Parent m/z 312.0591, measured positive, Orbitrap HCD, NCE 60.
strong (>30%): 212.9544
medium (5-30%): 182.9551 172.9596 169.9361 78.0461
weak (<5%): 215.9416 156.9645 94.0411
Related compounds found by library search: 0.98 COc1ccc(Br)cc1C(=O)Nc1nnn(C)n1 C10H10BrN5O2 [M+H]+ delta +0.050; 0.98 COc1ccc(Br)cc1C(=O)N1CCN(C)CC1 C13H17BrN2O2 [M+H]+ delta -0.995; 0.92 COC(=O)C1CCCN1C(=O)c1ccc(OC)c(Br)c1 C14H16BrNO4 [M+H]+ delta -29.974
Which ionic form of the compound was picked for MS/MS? [M+H]+
Identify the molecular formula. C14H18BrNO2
Assigned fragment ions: 212.9544 C8H6BrO2+; 169.9361 C6H3BrO+; 78.0461 C6H6+
What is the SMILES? COc1ccc(Br)cc1C(=O)N1CCCCCC1
Compound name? azepan-1-yl(5-bromo-2-methoxyphenyl)methanone
